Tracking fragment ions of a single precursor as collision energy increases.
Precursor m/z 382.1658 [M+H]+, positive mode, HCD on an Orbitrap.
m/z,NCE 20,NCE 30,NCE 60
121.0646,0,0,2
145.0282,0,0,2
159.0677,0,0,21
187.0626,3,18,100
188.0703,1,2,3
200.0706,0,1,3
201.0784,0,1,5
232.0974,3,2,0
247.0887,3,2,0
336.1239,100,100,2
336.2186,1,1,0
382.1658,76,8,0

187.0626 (C11H9NO2+) becomes the base peak at high energy, while 336.1239 (C20H18NO4+) holds that role at low energy.
FORMULA: C22H23NO5
SMILES: c1cc(OC)ccc1C(=O)COc1cccc2c(=O)n(CCOCC)ccc12
